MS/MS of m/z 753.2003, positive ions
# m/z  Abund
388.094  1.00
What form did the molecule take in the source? [2M+Na]+
Anyone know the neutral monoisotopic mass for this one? 365.1045
Suggest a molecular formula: C16H19N3O5S
Instrument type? Bruker timsTOF Pro 2
Which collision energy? 20 eV
Collision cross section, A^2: 269.8
